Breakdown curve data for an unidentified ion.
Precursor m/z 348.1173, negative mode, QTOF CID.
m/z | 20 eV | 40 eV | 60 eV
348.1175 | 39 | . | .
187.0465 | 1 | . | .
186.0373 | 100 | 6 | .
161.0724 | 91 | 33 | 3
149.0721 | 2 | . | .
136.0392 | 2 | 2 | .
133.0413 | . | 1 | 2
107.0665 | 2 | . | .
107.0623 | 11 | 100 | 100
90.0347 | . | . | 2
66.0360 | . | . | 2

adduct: [M-H]-
fragments: 186.0373 C8H6F2NO2-; 161.0724 C9H9N2O-
formula: C17H17F2N3O3
smiles: Cc1cccc(NC(=O)CCNC(=O)c2cccc(OC(F)F)c2)n1
